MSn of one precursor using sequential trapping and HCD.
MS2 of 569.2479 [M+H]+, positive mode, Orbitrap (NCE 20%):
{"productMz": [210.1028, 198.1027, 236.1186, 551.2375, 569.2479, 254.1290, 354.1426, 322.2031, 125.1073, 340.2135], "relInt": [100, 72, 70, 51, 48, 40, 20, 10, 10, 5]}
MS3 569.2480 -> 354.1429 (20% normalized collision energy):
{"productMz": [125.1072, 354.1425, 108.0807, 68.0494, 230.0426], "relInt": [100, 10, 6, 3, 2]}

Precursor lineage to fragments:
C29H32F3N6O3+ -(C12H13N3O)-> C17H19F3N3O2+
- Identify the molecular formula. C29H31F3N6O3
- Structural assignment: c1cc(-c2ncccn2)cnc1C1(O)CCC(NC2CCN(C(=O)CNC(=O)c3cccc(C(F)(F)F)c3)C2)CC1
